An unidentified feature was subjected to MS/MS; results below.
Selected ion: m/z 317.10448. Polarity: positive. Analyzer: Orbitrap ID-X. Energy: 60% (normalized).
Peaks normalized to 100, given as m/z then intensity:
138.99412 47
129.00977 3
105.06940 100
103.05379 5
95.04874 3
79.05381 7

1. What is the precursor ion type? [M+H]+
2. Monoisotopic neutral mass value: 316.0979
3. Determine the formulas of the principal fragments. 138.99412 C7H4ClO+, 105.06940 C8H9+, 103.05379 C8H7+, 79.05381 C6H7+
4. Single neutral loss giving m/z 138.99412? C10H14N2O
5. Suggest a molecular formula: C17H17ClN2O2
6. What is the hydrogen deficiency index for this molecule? 10
7. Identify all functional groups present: amide; benzene ring; aryl chloride
8. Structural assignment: CC(NC(=O)CNC(=O)c1cccc(Cl)c1)c1ccccc1
